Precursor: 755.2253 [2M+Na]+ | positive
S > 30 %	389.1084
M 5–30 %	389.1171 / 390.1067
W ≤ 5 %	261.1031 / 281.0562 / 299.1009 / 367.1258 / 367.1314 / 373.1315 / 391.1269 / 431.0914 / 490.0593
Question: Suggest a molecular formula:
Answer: C18H17F3N2O3
Question: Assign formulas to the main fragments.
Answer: 389.1084 C18H17F3N2NaO3+
Question: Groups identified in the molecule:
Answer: amide, lactam, benzene ring, furan, trifluoromethyl
Question: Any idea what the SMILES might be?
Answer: O=C(NC(c1ccccc1)C(F)(F)F)C1CC(=O)N(Cc2ccco2)C1
Question: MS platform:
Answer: Bruker timsTOF Pro 2
Question: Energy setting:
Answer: 20 eV
Question: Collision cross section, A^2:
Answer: 252.8
